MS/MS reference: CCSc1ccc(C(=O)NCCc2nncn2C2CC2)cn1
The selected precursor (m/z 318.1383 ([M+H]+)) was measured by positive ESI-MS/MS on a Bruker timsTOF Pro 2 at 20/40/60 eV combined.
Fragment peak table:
318.139|0.906;300.129|0.155;166.033|0.989
138.038|0.047;138.001|0.399;136.088|1.000
133.053|0.026;110.006|0.459;105.058|0.099
104.050|0.054;96.056|0.021;82.996|0.098
77.039|0.027
